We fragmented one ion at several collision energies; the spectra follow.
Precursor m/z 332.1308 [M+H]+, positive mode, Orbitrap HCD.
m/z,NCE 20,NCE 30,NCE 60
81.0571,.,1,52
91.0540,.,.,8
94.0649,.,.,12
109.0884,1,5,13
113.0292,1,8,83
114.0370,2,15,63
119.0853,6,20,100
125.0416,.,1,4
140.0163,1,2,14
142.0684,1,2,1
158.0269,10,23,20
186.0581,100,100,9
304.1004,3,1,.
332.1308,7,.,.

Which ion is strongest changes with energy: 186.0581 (C8H12NO2S+) at the low end, 119.0853 (C9H11+) at the high end.
Question: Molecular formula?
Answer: C18H21NO3S
Question: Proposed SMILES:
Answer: CCOC(=O)c1sc(NC(=O)Cc2ccc(C)c(C)c2)cc1C
